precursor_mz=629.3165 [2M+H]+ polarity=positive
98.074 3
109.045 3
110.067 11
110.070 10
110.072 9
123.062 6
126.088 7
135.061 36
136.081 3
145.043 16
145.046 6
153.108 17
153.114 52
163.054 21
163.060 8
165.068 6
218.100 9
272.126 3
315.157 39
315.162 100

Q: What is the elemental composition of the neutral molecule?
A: C17H19FN4O
Q: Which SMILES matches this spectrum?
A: CCc1nnc2n1CCN(C(=O)C1CC1c1ccc(F)cc1)C2
Q: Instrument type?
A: Bruker timsTOF Pro 2
Q: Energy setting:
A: 60 eV
Q: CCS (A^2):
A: 242.0
